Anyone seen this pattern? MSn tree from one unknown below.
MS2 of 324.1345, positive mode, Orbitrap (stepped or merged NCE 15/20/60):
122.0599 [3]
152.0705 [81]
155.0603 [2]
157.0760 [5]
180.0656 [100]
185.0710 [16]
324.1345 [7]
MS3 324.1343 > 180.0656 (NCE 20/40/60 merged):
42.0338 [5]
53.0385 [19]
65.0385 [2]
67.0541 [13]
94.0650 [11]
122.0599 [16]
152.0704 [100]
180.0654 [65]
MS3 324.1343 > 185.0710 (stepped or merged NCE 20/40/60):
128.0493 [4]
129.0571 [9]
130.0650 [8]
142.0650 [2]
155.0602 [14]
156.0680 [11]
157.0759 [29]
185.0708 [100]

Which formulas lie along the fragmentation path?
C18H18N3O3+ -(C9H8N2)-> C9H10NO3+
C18H18N3O3+ -(C7H9NO2)-> C11H9N2O+
{"adduct": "[M+H]+", "formula": "C18H17N3O3", "smiles": "Cc1cc(=O)c(OCC(=O)Nc2cccc3cccnc23)cn1C"}
